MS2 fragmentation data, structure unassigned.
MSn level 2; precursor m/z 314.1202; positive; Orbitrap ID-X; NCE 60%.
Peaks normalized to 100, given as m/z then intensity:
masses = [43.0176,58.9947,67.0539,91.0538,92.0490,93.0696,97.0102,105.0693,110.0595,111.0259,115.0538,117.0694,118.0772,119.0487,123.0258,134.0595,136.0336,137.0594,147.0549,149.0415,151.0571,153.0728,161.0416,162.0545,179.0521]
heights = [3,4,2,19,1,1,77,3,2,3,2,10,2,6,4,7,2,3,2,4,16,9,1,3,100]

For [M+H]+ the neutral molecule weighs 314.1202 - 1.0073 = 313.1129.
Formula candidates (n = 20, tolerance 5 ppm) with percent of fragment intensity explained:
C13H20ClN5S +0.4 ppm, 92%
C8H17F2N7O2S -1.0 ppm, 95%
C18H19NO2S -2.3 ppm, 99%
C11H16FN7OS +2.6 ppm, 98%
C18H19NO2S explains the most fragment signal, so it is taken as the formula (-2.3 ppm, 10 rings plus double bonds).
With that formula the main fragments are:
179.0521 C10H11OS+, loss of C8H9NO
153.0728 C9H13S+, loss of C9H7NO2
151.0571 C9H11S+, loss of C9H9NO2
134.0595 C8H8NO+, loss of C10H12OS
119.0487 C8H7O+, loss of C10H13NOS
97.0102 C5H5S+, loss of C13H15NO2
91.0538 C7H7+, loss of C11H13NO2S
Likely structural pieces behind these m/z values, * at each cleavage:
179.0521 *C(=O)c1csc2c1CCC(C)C2
153.0728 *c1csc2c1CCC(C)C2
151.0571 *c1csc2c1CCC(C)C2
134.0595 *Nc1cccc(C(C)=O)c1
Formula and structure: C18H19NO2S; C1c2scc(C(=O)Nc3cccc(C(C)=O)c3)c2CCC1C
Why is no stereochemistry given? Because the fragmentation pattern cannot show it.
